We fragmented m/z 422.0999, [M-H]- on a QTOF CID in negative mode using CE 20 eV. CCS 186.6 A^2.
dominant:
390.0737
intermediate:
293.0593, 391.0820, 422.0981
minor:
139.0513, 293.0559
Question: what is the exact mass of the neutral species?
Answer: 423.1076
Question: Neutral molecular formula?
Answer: C16H20F3N3O5S
Question: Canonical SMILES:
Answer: COC(=O)NC(C)C(=O)N1CCN(S(=O)(=O)c2cccc(C(F)(F)F)c2)CC1
